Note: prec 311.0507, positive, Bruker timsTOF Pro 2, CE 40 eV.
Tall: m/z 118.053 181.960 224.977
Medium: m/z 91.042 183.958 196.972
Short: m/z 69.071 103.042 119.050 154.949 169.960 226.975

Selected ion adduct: [M+H]+. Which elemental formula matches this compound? C12H15BrN4O. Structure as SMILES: c1cc(-c2nnn(CCC(C)(C)O)n2)ccc1Br.
